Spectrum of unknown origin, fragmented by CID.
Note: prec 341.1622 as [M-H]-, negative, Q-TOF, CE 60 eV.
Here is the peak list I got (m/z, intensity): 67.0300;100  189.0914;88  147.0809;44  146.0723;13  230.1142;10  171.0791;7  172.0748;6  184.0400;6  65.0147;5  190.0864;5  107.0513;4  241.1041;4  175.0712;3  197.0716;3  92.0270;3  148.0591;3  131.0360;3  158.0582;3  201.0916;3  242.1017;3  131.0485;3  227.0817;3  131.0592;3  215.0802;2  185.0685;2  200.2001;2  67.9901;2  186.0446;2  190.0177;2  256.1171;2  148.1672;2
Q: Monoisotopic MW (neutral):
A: 342.1692
Q: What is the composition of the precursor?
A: C18H21N4O3-
Q: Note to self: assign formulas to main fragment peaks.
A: 190.0864 C11H12NO2-; 184.0400 C11H6NO2-; 172.0748 C11H10NO-; 147.0809 C10H11O-; 146.0723 C8H8N3-; 107.0513 C7H7O-; 67.0300 C3H3N2-; 65.0147 C3HN2-
Q: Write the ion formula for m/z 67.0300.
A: C3H3N2-
Q: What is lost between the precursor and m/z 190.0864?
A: C7H9N3O
Q: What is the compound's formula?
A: C18H22N4O3
Q: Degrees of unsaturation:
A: 10
Q: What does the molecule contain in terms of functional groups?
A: amide; benzene ring; pyrazole
Q: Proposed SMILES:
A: CC1(C)Cc2cc(C(=O)NC(C)(Cn3cccn3)C(N)=O)ccc2O1
